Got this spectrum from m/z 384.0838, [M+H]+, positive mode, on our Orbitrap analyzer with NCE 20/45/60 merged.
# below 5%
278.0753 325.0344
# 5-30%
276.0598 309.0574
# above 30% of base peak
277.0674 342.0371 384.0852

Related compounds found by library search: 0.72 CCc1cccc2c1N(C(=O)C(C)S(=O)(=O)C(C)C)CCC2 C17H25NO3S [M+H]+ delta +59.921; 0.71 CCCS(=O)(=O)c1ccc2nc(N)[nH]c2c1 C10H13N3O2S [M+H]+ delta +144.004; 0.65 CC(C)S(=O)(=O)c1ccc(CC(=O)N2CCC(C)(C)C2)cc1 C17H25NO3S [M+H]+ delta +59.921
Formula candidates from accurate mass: C12H19Cl2N5O5 (+0.5 ppm), C19H17N3O2S2 (+0.8 ppm), C16H13ClF3N5O (+1.2 ppm), C16H18NO8P (-1.3 ppm), C17H22NO3PS2 (-3.5 ppm); 83 CHNOPSFCl formulas within 5 ppm
Molecular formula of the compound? C19H17N3O2S2
Can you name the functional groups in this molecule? sulfone, aniline nitrogen, benzene ring, pyridine, thiazole
Proposed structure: CC(C)S(=O)(=O)c1ccc2nccc(Nc3ccc4scnc4c3)c2c1
